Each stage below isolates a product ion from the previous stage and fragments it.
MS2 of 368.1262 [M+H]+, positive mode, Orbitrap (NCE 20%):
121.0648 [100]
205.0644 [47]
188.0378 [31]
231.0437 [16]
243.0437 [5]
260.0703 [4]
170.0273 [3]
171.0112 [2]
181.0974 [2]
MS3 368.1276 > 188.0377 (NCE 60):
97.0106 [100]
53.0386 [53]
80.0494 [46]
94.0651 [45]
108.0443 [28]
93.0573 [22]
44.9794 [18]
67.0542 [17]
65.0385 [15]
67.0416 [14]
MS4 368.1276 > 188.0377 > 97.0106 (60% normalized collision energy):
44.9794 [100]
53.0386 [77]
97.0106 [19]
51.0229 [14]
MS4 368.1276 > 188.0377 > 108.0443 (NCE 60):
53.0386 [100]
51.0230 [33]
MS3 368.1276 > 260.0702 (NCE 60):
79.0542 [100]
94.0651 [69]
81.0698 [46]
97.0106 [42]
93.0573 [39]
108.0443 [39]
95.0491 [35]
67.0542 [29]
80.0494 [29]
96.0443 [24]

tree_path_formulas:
C16H22N3O5S+ -(C9H12N2O2)-> C7H10NO3S+ -(C2H5NO3)-> C5H5S+
C16H22N3O5S+ -(C9H12N2O2)-> C7H10NO3S+ -(CH4O2S)-> C6H6NO+
C16H22N3O5S+ -(C7H8O)-> C9H14N3O4S+
Write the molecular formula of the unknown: C16H21N3O5S. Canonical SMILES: COc1ccc(CNC(=O)N2CC3(C2)C(C(N)=O)CCS3(=O)=O)cc1.
